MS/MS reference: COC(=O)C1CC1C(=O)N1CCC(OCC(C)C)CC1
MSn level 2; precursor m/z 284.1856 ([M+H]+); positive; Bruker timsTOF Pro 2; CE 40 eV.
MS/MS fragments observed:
**medium (5-30%)** 99.045; 97.029; 71.050; 113.024; 178.087; 168.065; 150.091; 94.029
**tall (>30%)** 127.040; 252.160; 84.081; 112.040; 95.013; 124.040; 196.097
